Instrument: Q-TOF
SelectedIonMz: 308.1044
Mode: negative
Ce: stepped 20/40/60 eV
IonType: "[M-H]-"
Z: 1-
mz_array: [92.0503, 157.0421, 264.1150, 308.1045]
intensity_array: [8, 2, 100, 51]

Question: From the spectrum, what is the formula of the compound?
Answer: C17H15N3O3
Question: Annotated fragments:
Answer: 264.1150 C16H14N3O-; 92.0503 C6H6N-
Question: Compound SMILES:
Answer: Cc1cccc(C(=O)Nc2ccc3c(ccn3CC(=O)O)c2)n1
Question: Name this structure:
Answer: 2-[5-(6-methylpyridine-2-amido)-1H-indol-1-yl]acetic acid
